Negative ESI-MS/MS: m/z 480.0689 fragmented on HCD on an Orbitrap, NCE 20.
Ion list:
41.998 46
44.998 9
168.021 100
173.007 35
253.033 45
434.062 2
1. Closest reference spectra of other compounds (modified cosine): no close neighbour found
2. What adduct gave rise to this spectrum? [M+HCOO]-
3. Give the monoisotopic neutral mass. 435.0707
4. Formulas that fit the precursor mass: C21H19ClFNO4S (-0.1 ppm), C15H19Cl2N5O6 (-1.2 ppm), C22H9N7O4 (-2.1 ppm), C12H18ClF4N7S2 (+4.0 ppm); 143 CHNOPSFCl formulas within 5 ppm
5. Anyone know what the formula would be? C21H19ClFNO4S
6. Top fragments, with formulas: 41.998 CNO-
7. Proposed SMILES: Cc1cc(S(=O)(=O)C(CNC(=O)Cc2ccc(Cl)cc2)c2ccco2)ccc1F
